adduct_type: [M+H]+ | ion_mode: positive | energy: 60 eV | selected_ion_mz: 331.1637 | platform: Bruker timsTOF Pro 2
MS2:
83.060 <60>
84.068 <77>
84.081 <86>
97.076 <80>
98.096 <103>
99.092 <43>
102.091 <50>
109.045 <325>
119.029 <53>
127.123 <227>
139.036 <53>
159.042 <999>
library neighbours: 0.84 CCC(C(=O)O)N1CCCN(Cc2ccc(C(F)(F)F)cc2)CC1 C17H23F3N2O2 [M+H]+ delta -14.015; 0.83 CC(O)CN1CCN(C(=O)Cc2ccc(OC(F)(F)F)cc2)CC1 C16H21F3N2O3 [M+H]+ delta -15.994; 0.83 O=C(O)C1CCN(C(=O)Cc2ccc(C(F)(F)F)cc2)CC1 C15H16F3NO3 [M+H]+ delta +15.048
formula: C16H21F3N2O2
smiles: CCC(C(=O)O)N1CCN(Cc2cccc(C(F)(F)F)c2)CC1
